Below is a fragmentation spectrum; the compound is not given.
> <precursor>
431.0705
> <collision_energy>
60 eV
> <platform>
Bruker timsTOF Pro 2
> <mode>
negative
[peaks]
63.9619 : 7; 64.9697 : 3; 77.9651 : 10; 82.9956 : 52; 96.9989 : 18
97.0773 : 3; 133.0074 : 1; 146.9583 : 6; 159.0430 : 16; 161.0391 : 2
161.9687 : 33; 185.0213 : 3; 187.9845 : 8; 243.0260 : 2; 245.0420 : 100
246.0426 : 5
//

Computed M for [M-H]-: 431.0705 + 1.0073 = 432.0778
324 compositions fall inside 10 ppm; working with C18H19F3N2O3S2 (-2.6 ppm; RDBE 9).
Reading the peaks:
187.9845 C6H6NO2S2-, loss of C12H12F3NO
161.9687 C4H4NO2S2-, loss of C14H14F3NO
146.9583 C4H3O2S2-, loss of C14H15F3N2O
82.9956 C4H3S-, loss of C14H15F3N2O3S
77.9651 NO2S-, loss of C18H18F3NOS
63.9619 O2S-, loss of C18H18F3N2OS
Fragment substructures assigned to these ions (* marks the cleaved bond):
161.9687 *NS(=O)(=O)c1cccs1
146.9583 *S(=O)(=O)c1cccs1
82.9956 *c1cccs1
77.9651 *NS(*)(=O)=O
Record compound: N-(1-{2-[3-(trifluoromethyl)phenyl]acetyl}piperidin-4-yl)thiophene-2-sulfonamide [C18H19F3N2O3S2] O=C(Cc1cccc(C(F)(F)F)c1)N1CCC(NS(=O)(=O)c2cccs2)CC1
